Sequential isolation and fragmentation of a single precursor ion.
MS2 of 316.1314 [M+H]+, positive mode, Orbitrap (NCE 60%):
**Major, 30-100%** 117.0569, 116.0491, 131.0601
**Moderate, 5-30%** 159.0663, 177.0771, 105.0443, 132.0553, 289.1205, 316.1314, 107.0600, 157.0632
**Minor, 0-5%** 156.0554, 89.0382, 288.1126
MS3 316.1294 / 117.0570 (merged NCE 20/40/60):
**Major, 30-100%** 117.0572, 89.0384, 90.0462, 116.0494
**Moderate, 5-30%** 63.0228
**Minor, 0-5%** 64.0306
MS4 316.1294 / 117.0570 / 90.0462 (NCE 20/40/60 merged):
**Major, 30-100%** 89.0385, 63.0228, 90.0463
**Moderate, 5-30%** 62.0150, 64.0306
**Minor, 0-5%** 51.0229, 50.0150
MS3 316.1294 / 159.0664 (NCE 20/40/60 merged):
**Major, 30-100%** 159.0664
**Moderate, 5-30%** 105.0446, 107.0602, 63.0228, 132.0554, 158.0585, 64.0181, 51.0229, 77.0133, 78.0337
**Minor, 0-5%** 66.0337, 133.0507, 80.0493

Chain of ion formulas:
C17H14N7+, minus C9H7N6 gives C8H7N+, minus CHN gives C7H6+
FORMULA: C17H13N7
SMILES: Cn1nccc1-c1ccnc2nc(-c3c[nH]c4ccccc34)nn12
NAME: 2-(1H-indol-3-yl)-7-(1-methyl-1H-pyrazol-5-yl)[1,2,4]triazolo[1,5-a]pyrimidine
